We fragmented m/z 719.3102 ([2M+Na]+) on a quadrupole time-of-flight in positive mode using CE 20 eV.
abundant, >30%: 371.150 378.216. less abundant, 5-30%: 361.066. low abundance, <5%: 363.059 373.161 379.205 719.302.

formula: C17H21FN4O3
